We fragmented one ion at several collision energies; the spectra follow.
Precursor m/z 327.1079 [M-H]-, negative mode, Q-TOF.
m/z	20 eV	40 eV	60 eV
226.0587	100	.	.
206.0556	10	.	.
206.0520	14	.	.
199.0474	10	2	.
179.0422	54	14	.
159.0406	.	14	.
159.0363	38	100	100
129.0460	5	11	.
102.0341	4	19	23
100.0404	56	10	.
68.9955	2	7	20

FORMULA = C14H15F3N4O2
SMILES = CC(CO)NC(=O)Nc1cnn(-c2ccccc2)c1C(F)(F)F
NAME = 3-[(2S)-1-hydroxypropan-2-yl]-1-[1-phenyl-5-(trifluoromethyl)-1H-pyrazol-4-yl]urea
